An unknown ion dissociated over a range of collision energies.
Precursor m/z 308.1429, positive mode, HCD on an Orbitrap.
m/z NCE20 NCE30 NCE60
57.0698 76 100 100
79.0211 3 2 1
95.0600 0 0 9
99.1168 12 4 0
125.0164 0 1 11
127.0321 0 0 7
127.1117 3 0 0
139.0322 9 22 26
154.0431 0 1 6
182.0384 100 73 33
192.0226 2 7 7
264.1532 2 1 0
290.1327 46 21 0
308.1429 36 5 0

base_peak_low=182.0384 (C7H8N3OS+); base_peak_high=57.0698 (C4H9+)
{"adduct": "[M+H]+", "formula": "C15H21N3O2S", "smiles": "c12nc(C)c(NC(=O)C(CCC)CCC)c(=O)n1ccs2"}
